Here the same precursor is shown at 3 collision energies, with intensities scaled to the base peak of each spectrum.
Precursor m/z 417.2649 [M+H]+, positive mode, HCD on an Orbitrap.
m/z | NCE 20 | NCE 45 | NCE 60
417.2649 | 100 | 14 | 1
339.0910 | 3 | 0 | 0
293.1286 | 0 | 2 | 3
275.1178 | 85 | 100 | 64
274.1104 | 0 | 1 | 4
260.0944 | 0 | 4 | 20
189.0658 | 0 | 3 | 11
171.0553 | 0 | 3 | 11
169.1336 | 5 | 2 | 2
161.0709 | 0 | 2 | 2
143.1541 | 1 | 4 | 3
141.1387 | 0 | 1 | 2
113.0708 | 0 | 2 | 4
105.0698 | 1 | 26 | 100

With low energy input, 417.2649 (C26H33N4O+) is the prominent product ion; with high energy input, 105.0698 (C8H9+) is.
Molecular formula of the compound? C26H32N4O. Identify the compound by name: 1-{1-[(2-METHYLPHENYL)METHYL]-4-(PYRIDIN-4-YL)-1H-PYRROLE-2-CARBONYL}-4-(2-METHYLPROPYL)PIPERAZINE. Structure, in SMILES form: Cc1ccccc1Cn1cc(-c2ccncc2)cc1C(=O)N1CCN(CC(C)C)CC1.
